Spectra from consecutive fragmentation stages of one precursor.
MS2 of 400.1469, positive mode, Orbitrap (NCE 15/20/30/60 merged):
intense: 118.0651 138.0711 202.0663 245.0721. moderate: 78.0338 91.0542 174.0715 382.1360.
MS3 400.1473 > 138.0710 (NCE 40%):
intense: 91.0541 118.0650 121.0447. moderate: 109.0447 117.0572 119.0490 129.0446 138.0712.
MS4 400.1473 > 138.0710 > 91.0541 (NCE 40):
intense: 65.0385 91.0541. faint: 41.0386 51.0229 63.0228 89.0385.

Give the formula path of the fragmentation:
C21H20F2N3O3+ -(C13H11FN2O3)-> C8H9FN+ -(CH2FN)-> C7H7+
ADDUCT	[M+H]+
FORMULA	C21H19F2N3O3
SMILES	O=C(NCc1ccc(Oc2cccnc2)c(F)c1)NCC(O)c1ccc(F)cc1
